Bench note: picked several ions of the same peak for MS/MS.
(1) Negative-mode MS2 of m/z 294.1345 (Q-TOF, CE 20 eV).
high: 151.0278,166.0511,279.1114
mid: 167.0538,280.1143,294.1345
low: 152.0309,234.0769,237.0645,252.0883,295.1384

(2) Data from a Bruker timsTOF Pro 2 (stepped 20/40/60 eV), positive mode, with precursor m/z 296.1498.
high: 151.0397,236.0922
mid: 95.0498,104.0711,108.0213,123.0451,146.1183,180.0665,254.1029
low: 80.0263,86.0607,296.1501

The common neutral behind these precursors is 295.1418 from 294.1345 as [M-H]-; 295.1425 from 296.1498 as [M+H]+.
Determine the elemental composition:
C15H21NO5
Major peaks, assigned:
from the [M-H]- precursor, 279.1114 C14H17NO5-; 166.0511 C8H8NO3-; 151.0278 C7H5NO3-
Assigned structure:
c1c(OC)ccc(O)c1C(=O)NCC(C)C(=O)OC(C)C
Any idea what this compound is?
propan-2-yl 3-[(2-hydroxy-5-methoxyphenyl)formamido]-2-methylpropanoate
